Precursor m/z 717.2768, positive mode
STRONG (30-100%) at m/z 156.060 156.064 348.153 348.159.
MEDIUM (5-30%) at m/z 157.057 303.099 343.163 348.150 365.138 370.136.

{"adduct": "[2M+Na]+", "formula": "C18H19F2N3O2", "fragments": "157.057 C7H7F2N2+", "rdbe": "10", "smiles": "CN(C)C(=O)c1ccc(NC(=O)CN(C)c2ccc(F)c(F)c2)cc1", "instrument": "Bruker timsTOF Pro 2", "collision_energy": "60 eV", "ccs": "255.8"}
